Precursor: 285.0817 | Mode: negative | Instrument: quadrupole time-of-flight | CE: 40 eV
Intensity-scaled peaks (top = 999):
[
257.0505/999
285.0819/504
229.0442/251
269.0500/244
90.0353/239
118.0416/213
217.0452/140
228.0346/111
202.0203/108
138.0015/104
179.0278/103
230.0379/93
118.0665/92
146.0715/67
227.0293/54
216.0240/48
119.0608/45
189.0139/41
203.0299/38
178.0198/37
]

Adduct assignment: [M-H]-. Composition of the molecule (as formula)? C14H14N4OS. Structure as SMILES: CCn1nccc1C=Cc1nc(=O)c2c(C)csc2[nH]1.
